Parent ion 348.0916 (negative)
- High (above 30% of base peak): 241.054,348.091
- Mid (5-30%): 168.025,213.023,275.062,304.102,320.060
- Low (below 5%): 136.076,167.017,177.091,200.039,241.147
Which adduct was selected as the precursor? [M-H]-
Formulas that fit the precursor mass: C17H19NO5S (+1.4 ppm), C10H13F6N5O2 (+4.4 ppm), C10H22ClFN3O5P (+5.5 ppm), C13H12F5N5O (+7.7 ppm), C11H24ClNO7S (+7.7 ppm); 86 CHNOPSFCl formulas within 10 ppm
Formula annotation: C17H19NO5S
What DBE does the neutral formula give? 9
What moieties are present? carboxylic acid, aniline nitrogen, sulfonamide, benzene ring
Please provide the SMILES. CCOc1ccccc1NS(=O)(=O)c1ccc(CCC(=O)O)cc1
Instrument: Bruker timsTOF Pro 2
Which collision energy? 20 eV
Collision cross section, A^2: 171.2
